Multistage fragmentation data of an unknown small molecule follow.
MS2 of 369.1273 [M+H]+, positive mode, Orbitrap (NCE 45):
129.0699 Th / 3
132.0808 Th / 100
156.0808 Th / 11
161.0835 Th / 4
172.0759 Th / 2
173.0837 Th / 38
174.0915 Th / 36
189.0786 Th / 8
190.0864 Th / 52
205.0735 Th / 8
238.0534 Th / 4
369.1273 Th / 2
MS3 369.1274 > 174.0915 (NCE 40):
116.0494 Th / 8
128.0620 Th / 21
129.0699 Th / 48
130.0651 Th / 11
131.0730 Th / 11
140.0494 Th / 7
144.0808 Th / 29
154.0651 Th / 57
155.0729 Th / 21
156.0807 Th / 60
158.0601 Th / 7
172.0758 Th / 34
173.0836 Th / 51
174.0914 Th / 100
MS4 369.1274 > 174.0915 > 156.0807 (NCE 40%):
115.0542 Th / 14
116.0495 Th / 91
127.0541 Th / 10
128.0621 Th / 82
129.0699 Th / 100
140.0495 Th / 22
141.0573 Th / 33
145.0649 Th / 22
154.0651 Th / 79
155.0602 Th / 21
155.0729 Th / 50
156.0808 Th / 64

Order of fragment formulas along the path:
C20H21N2O3S+ -(C9H9NO2S)-> C11H12NO+ -(H2O)-> C11H10N+
Which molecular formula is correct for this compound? C20H20N2O3S
Top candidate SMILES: O=c1cc(C)c2cc(S(=O)(=O)N3CCc4ccccc4C3)cc(C)c2[nH]1
